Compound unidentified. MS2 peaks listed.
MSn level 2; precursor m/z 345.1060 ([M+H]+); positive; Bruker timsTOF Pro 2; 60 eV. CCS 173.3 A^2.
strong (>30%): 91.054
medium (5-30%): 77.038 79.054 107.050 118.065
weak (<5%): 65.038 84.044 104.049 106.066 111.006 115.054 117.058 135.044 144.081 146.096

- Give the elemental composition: C15H15F3N2O4
- Tentative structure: O=C(CC(F)(F)F)NC1CCN(C(C(=O)O)c2ccccc2)C1=O
- What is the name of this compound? 2-[2-oxo-3-(3,3,3-trifluoropropanamido)pyrrolidin-1-yl]-2-phenylacetic acid
